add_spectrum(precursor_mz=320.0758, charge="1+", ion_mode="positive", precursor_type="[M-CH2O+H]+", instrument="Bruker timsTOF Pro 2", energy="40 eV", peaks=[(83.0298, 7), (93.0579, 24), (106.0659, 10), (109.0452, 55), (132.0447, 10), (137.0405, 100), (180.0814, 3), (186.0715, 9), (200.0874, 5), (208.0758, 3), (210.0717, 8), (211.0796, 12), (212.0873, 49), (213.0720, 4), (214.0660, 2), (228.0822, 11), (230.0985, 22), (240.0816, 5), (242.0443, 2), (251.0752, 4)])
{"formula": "C17H16FNO4S", "fragments": "137.0405 C8H6FO+, 132.0447 C8H6NO+, 109.0452 C7H6F+", "smiles": "O=C(CS(=O)Cc1cc(F)cc2c1OCOC2)Nc1ccccc1"}
